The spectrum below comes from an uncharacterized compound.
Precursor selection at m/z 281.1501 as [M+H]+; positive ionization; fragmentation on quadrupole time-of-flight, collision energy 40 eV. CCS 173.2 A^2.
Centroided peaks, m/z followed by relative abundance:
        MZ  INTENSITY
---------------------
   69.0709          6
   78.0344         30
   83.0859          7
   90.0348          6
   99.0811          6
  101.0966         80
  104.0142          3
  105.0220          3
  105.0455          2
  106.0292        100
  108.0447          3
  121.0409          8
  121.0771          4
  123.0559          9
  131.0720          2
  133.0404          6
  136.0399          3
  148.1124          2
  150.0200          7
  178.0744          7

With [M+H]+ as the ion type, we get M = 281.1501 - 1.0073 = 280.1428.
How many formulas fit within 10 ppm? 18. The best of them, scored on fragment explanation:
C14H20N2O4 +1.8 ppm, 100%
C15H16N6 -2.9 ppm, 89%
C12H17FN6O -7.0 ppm, 97%
C13H23F2O2P +8.7 ppm, 39%
C14H21ClN4 -9.5 ppm, 94%
Fragments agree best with C14H20N2O4, which has 6 rings plus double bonds and a +1.8 ppm error.
Going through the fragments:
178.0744 C9H10N2O2+, loss of C5H11O2
150.0200 C7H4NO3+, loss of C7H17NO
123.0559 C6H7N2O+, loss of C8H14O3
121.0409 C6H5N2O+, loss of C8H16O3
106.0292 C6H4NO+, loss of C8H17NO3
101.0966 C6H13O+, loss of C8H8N2O3
83.0859 C6H11+, loss of C8H10N2O4
78.0344 C5H4N+, loss of C9H17NO4
69.0709 C5H9+, loss of C9H12N2O4
Fragment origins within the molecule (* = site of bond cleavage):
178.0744 *c1cc(C(=O)NCC(*)OC)ccn1
150.0200 *C(=O)c1ccnc(C(=O)O)c1
123.0559 *NC(=O)c1ccnc(*)c1
121.0409 *NC(=O)c1ccnc(*)c1
Formula C14H20N2O4 - structure COC(CNC(=O)c1ccnc(C(=O)O)c1)C(C)(C)C.
